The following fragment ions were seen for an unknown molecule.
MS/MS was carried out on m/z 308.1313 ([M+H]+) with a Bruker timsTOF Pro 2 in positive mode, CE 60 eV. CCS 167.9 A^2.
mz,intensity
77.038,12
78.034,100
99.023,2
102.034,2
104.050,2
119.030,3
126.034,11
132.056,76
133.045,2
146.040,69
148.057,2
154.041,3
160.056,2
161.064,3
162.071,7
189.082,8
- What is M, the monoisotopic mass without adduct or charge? 307.1233
- Precursor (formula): C17H15FN5+
- Assign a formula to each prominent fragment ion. 189.082 C11H10FN2+; 146.040 C9H5FN+; 132.056 C7H6N3+; 126.034 C9H4N+; 77.038 C6H5+
- Annotation, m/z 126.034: C9H4N+
- Which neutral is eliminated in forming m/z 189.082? C6H5N3
- Anything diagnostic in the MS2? 77.038 = phenyl
- Which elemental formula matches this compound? C17H14FN5
- RDBE: 13
- Substructures: aniline nitrogen; benzene ring; pyridine; aryl fluoride
- Structure, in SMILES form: c1cc(F)cc2nc(N(C)Cc3nnc4ccccn34)ccc12
